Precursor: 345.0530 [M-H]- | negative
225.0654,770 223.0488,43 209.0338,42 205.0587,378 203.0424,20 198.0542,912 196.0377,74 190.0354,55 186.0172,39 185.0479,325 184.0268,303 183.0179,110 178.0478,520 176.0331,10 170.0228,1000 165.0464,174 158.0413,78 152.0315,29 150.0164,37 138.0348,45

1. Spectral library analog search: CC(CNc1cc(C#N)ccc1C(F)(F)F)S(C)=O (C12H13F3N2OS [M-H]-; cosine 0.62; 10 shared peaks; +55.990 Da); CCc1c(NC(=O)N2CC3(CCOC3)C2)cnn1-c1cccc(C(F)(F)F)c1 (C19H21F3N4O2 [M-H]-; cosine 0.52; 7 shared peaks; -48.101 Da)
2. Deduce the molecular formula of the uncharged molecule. C14H13F3N2O3S
3. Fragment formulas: 170.0228 C8H3F3N-, 150.0164 C8H2F2N-
4. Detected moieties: amide; sulfone; nitrile; benzene ring; trifluoromethyl
5. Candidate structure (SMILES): FC(F)(F)c1cc(S(=O)(=O)C(C)C(=O)NC2CC2)ccc1C#N
6. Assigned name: 2-[4-cyano-3-(trifluoromethyl)benzenesulfonyl]-N-cyclopropylpropanamide
7. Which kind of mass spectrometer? Bruker timsTOF Pro 2
8. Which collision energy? 40 eV
9. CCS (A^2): 170.3
